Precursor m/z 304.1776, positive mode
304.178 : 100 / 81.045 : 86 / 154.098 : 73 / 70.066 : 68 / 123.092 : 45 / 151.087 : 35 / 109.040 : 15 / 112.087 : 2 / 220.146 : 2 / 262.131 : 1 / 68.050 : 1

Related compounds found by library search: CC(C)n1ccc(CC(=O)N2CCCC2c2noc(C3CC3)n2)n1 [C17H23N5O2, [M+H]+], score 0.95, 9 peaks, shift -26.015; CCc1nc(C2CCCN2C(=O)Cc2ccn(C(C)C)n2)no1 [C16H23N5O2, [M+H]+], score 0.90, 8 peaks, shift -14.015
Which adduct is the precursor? [M+H]+
What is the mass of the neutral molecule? 303.1695
Determine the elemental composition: C15H21N5O2
Diagnostic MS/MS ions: 70.066 = pyrrolinium (proline/pyrrolidine immonium)
Molecular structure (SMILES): C(C(=O)N1CCCC1c1noc(C)n1)c1ccn(C(C)C)n1
Which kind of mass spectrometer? Bruker timsTOF Pro 2
Collision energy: stepped 20/40/60 eV
CCS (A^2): 173.9
